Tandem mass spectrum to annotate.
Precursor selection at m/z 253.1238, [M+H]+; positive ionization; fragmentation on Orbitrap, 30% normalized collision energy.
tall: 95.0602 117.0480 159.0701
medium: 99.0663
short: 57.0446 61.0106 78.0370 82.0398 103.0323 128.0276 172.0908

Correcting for [M+H]+, the parent compound comes out at 253.1238 - 1.0073 = 252.1165 Da.
Within 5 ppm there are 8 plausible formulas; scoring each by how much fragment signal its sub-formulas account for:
C7H17FN6OS -1.3 ppm, 100%
C10H16N6S +3.2 ppm, 100%
C9H21ClN4S -4.1 ppm, 65%
Tie-break: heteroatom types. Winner C10H16N6S (+3.2 ppm, RDBE 6); runner-up C7H17FN6OS needs more element kinds.
Main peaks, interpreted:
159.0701 C5H11N4S+, loss of C5H6N2
117.0480 C4H9N2S+, loss of C6H8N4
99.0663 C3H7N4+, loss of C7H10N2S
95.0602 C5H7N2+, loss of C5H10N4S
57.0446 C2H5N2+, loss of C8H12N4S
Any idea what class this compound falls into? Azoles / Imidazoles
Pretty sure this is cimetidine, C10H16N6S, SMILES CN=C(NC#N)NCCSCc1nc[nH]c1C.
